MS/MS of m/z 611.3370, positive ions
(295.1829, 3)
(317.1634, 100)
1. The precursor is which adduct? [2M+Na]+
2. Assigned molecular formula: C19H22N2O
3. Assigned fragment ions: 317.1634 C19H22N2NaO+
4. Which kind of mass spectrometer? Bruker timsTOF Pro 2
5. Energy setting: 20/40/60 eV combined
6. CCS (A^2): 254.3
